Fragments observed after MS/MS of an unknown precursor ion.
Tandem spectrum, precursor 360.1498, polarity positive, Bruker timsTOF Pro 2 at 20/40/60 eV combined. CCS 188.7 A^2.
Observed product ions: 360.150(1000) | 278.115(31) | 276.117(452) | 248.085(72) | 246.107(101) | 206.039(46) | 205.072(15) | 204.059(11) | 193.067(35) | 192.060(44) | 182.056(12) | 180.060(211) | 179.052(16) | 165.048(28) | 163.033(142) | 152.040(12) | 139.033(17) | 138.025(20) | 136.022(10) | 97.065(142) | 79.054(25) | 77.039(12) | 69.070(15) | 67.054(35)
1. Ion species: [M+H]+
2. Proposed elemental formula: C17H21N5O2S
3. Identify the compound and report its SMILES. Cc1noc(C(Nc2nc(C)nc3scc(C)c23)C2CCOCC2)n1
4. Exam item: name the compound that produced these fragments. 2,5-dimethyl-N-[(3-methyl-1,2,4-oxadiazol-5-yl)(oxan-4-yl)methyl]thieno[2,3-d]pyrimidin-4-amine
